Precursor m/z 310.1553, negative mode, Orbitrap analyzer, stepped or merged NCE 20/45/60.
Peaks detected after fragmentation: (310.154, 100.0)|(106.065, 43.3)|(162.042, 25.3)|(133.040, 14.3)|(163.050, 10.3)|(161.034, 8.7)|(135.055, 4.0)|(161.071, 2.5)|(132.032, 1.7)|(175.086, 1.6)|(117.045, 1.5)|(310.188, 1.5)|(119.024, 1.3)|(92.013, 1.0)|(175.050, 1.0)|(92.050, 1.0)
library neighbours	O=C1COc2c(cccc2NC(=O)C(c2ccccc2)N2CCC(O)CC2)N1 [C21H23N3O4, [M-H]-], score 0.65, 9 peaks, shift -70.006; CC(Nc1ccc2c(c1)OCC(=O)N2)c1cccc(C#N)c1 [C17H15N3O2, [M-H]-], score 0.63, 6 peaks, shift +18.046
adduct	[M-H]-
candidate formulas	C10H25N5O4S (-0.5 ppm), C15H25ClF3N (-0.6 ppm), C8H19F2N9O2 (-1.3 ppm), C11H18FN9O (+2.4 ppm), C18H21N3O2 (-2.6 ppm); 12 CHNOPSFCl formulas within 5 ppm
formula	C18H21N3O2
rdbe	10
smiles	CN(CCCNc1cccc2c1NC(=O)CO2)c1ccccc1
